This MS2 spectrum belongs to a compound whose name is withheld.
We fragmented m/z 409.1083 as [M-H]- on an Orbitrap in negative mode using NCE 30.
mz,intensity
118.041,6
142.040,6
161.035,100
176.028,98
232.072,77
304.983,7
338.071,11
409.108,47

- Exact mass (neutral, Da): 410.1161
- Can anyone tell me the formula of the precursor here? C19H17N6O3S-
- Assign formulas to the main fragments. 338.071 C16H12N5O2S-; 232.072 C11H10N3O3-; 176.028 C8H6N3S-; 161.035 C8H5N2O2-
- Fragment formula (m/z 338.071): C16H12N5O2S-
- Which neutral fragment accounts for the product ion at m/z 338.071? C3H5NO
- MolecularFormula: C19H18N6O3S
- Anyone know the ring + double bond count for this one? 14
- Functional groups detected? amide; benzene ring; pyridine; thiazole
- Putative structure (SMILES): NC(=O)CCNC(=O)c1ccc(NC(=O)c2csc(Nc3ccccn3)n2)cc1
